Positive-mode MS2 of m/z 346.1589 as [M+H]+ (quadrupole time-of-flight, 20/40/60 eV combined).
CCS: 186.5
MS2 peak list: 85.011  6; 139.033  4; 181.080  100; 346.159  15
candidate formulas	C16H17F2N7 (+0.8 ppm), C18H23N3O2S (+1.5 ppm), C23H20FNO (-3.7 ppm), C15H19N7O3 (-9.6 ppm), C10H24FN5O5S (+9.9 ppm); 58 CHNOPSFCl formulas within 10 ppm
formula	C18H23N3O2S
groups	amide, methoxy, benzene ring, pyrrolidine, thiazole
smiles	O=C(NCCc1csc(N2CCCC2)n1)c1ccc(C)c(OC)c1
name	3-methoxy-4-methyl-N-{2-[2-(pyrrolidin-1-yl)-1,3-thiazol-4-yl]ethyl}benzamide
